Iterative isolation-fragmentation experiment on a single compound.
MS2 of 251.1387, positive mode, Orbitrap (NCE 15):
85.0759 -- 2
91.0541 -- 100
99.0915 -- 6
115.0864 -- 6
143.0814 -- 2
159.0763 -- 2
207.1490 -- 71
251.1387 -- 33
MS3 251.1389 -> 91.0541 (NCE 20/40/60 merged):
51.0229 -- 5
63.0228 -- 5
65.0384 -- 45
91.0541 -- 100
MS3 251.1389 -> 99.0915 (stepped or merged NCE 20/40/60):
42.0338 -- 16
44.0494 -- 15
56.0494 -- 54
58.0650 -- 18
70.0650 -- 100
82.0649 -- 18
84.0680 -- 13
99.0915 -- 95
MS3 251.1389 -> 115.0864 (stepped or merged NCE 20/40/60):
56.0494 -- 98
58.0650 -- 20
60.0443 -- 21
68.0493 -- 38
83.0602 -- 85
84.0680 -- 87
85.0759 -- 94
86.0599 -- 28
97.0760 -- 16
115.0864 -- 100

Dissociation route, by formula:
C13H19N2O3+ -(C6H12N2O3)-> C7H7+
C13H19N2O3+ -(C8H8O3)-> C5H11N2+
C13H19N2O3+ -(C8H8O2)-> C5H11N2O+
{"adduct": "[M+H]+", "formula": "C13H18N2O3", "smiles": "C1CNCC(CO)N1C(=O)OCc1ccccc1"}
